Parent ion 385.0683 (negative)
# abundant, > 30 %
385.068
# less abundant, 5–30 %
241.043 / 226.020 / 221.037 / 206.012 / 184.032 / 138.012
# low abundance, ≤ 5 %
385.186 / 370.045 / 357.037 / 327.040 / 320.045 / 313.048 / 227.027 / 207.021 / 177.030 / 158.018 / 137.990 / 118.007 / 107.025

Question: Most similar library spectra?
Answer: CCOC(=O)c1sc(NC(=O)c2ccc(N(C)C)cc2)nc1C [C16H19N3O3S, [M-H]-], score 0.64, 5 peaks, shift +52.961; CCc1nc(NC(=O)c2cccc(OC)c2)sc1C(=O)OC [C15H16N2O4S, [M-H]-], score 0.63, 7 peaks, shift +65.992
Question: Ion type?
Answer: [M-H]-
Question: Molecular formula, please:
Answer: C16H16F2N2O5S
Question: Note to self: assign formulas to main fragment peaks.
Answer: 370.045 C15H12F2N2O5S-; 138.012 C7H3FO2-; 137.990 C5H2N2OS-
Question: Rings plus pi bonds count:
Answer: 9
Question: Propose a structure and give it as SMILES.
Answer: CCOC(=O)c1sc(NC(=O)c2ccc(OC(F)F)c(OC)c2)nc1C
Question: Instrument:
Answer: Bruker timsTOF Pro 2
Question: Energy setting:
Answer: stepped 20/40/60 eV
Question: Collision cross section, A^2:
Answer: 194.5
